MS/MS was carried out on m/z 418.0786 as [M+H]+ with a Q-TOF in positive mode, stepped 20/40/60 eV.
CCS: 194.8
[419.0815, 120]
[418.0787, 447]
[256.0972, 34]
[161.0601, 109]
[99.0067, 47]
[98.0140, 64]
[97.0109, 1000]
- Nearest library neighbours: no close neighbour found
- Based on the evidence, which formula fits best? C20H19NO5S2
- Annotate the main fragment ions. 256.0972 C15H14NO3+; 161.0601 C10H9O2+; 97.0109 C5H5S+
- Structure, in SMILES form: Cc1ccc2c(=O)cc(C(=O)N(Cc3cccs3)C3CCS(=O)(=O)C3)oc2c1
